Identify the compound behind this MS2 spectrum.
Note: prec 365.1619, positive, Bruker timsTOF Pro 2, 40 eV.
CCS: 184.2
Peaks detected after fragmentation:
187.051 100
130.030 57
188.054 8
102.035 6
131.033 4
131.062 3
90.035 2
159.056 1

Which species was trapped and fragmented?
[M+H]+
State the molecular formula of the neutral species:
C20H20N4O3
Detected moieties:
amide; phenol; aniline nitrogen; benzene ring; piperazine
Structure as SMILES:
Cc1noc(-c2ccccc2C(=O)N2CCN(c3ccccc3O)CC2)n1
